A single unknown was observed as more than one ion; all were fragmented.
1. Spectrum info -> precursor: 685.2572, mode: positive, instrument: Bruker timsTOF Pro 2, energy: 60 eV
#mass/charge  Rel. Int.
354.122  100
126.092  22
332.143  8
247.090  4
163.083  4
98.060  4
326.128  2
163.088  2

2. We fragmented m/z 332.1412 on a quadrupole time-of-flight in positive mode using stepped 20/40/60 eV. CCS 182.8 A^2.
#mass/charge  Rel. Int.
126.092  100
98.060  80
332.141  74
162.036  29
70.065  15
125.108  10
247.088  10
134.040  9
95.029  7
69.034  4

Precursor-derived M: 331.1340 from 685.2572 as [2M+Na]+, 331.1339 from 332.1412 as [M+H]+.
Best-fit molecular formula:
C17H18FN3O3
Assign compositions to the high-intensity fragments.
from the [2M+Na]+ precursor, 354.122 C17H18FN3NaO3+, 126.092 C7H12NO+, 98.060 C5H8NO+
Write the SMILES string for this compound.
O=C(NCCCN1CCCC1=O)c1cc(-c2cccc(F)c2)no1
